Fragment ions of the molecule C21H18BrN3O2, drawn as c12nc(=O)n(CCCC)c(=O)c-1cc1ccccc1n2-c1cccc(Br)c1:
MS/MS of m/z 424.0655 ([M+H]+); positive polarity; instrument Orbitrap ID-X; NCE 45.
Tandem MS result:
strong (>30%): 324.9967 368.0024 [C17H11BrN3O2+]
medium (5-30%): 56.0492 245.0589 246.0610 424.0652 [C21H19BrN3O2+]
weak (<5%): 218.0836 290.0513
